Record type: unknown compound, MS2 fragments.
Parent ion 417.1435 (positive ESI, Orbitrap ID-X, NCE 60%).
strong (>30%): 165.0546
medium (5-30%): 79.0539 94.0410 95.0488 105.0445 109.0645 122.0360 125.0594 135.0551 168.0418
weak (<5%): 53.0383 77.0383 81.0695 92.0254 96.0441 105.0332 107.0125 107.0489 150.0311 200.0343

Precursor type [M+H]+; M(neutral) = 417.1435 - 1.0073 = 416.1362 Da.
For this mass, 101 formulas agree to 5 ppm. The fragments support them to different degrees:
C18H21N6O4P +0.1 ppm, 100%
C19H21ClN6O3 -0.3 ppm, 100%
C19H20F4N2O4 +0.7 ppm, 100%
C17H17FN8O4 +1.3 ppm, 100%
C24H20N2O5 -2.4 ppm, 100%
Tie-break: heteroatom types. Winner C24H20N2O5 (-2.4 ppm, RDBE 16); runner-up C18H21N6O4P needs more element kinds.
Main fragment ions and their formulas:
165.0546 C9H9O3+, loss of C15H12N2O2
125.0594 C7H9O2+, loss of C17H12N2O3
122.0360 C7H6O2+, loss of C17H15N2O3
109.0645 C7H9O+, loss of C17H12N2O4
105.0445 C6H5N2+, loss of C18H16O5
95.0488 C6H7O+, loss of C18H14N2O4
94.0410 C6H6O+, loss of C18H15N2O4
92.0254 C6H4O+, loss of C18H17N2O4
79.0539 C6H7+, loss of C18H14N2O5
Q: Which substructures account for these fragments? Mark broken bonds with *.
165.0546 *C(=O)c1cc(OC)ccc1OC
So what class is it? Organic oxygen compounds / Organooxygen compounds
We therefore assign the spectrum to COc1ccc(OC)c(C(=O)c2oc3cc(NC(=O)c4ccccn4)ccc3c2C)c1, a compound of formula C24H20N2O5.
